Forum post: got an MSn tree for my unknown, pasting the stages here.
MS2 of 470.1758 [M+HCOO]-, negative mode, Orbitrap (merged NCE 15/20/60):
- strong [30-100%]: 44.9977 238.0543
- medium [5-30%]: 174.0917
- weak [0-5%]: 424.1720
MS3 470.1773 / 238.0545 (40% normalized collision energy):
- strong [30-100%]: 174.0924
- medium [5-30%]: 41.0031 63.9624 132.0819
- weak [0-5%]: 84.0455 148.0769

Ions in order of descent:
C24H28N3O5S-, minus C13H16N2O2 gives C11H12NO3S-
- From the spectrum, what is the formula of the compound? C23H27N3O3S
- Any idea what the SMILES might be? CC(=O)N1CCCc2ccc(S(=O)(=O)N(Cc3ccc(C#N)cc3)CC(C)C)cc21
- Known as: 1-acetyl-N-[(4-cyanophenyl)methyl]-N-(2-methylpropyl)-1,2,3,4-tetrahydroquinoline-7-sulfonamide
